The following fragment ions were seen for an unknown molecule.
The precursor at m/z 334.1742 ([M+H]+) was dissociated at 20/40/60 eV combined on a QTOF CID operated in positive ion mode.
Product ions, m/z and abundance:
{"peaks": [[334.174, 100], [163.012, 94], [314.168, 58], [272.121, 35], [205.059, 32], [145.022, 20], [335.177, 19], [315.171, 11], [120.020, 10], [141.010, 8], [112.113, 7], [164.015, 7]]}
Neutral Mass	333.1664
Neutral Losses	FH (hydrogen fluoride) to 314.168
Formula	C15H22F3N3O2
Smiles	CC(C)n1ncc(C(=O)N2CCC(C)(CO)CC2)c1C(F)(F)F
